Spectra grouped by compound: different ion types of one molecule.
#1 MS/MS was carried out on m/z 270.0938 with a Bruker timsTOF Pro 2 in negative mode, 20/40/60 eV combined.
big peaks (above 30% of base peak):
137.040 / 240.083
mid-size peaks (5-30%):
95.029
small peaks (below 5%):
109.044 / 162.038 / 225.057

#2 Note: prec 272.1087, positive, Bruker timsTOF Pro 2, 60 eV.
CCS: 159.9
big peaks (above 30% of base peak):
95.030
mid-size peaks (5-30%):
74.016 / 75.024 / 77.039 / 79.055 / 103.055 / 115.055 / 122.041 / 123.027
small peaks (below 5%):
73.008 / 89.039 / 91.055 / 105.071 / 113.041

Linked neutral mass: 271.1011 from 270.0938 as [M-H]-, 271.1014 from 272.1087 as [M+H]+
- What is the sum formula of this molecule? C16H14FNO2
- Can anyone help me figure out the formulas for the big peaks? from the [M+H]+ precursor, 122.041 C7H5FN+, 95.030 C6H4F+
- Annotated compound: 4-fluoro-N-(3-phenyloxetan-3-yl)benzamide
- Inferred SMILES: O=C(NC1(c2ccccc2)COC1)c1ccc(F)cc1
